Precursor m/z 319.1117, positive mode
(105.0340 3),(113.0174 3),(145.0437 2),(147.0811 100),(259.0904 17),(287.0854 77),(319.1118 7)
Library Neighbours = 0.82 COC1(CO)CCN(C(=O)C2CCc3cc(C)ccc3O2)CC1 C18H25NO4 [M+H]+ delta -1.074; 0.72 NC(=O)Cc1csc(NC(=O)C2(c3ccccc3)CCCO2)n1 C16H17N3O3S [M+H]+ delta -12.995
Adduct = [M+H]+
Formula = C16H18N2O3S
Fragments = 287.0854 C15H15N2O2S+, 259.0904 C14H15N2OS+, 147.0811 C10H11O+, 113.0174 C4H5N2S+, 105.0340 C7H5O+
Neutral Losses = CH4O (methanol) to 287.0854
Smiles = COCc1csc(NC(=O)C2(c3ccccc3)CCCO2)n1
Name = N-[4-(methoxymethyl)-1,3-thiazol-2-yl]-2-phenyloxolane-2-carboxamide
Instrument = Bruker timsTOF Pro 2
Collision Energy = 20 eV
Ccs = 175.6
